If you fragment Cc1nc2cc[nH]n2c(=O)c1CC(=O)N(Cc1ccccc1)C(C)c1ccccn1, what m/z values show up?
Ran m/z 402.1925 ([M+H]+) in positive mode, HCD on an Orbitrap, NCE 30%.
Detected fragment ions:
213.139 (999, C14H17N2+), 162.066 (577, C8H8N3O+), 190.061 (425, C9H8N3O2+), 106.065 (304, C7H8N+), 252.113 (268), 91.054 (215, C7H7+), 280.108 (86, C16H14N3O2+), 108.081 (26, C7H10N+)
